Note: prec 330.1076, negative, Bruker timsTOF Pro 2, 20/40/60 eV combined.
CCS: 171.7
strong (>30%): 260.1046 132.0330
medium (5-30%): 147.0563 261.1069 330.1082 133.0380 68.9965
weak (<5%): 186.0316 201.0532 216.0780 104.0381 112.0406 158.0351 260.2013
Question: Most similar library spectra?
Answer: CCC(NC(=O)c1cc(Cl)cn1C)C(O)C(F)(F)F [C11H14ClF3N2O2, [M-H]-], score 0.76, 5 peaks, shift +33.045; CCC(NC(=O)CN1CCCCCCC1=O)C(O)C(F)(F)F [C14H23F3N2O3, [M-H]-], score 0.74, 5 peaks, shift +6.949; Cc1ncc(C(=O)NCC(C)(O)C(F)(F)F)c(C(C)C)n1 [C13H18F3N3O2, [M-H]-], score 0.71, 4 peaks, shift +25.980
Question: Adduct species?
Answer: [M-H]-
Question: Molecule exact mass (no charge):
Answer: 331.1144
Question: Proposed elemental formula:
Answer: C14H16F3N3O3
Question: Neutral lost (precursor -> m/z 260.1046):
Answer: CHF3
Question: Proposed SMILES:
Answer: COc1ccn2c(C(=O)NC(C)(C)C(O)C(F)(F)F)cnc2c1
Question: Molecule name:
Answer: 7-methoxy-N-(4,4,4-trifluoro-3-hydroxy-2-methylbutan-2-yl)imidazo[1,2-a]pyridine-3-carboxamide
